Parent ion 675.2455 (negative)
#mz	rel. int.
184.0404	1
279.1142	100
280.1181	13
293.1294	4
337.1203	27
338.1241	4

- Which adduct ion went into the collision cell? [2M-H]-
- what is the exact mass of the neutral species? 338.1267
- Candidate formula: C19H18N2O4
- Major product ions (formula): 337.1203 C19H17N2O4-, 293.1294 C18H17N2O2-, 279.1142 C17H15N2O2-
- Putative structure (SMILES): Cc1cc(C(=O)Nc2ccc(OCC(=O)O)c3ccccc23)c(C)[nH]1
- MS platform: Bruker timsTOF Pro 2
- Energy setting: 40 eV
- CCS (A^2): 241.5
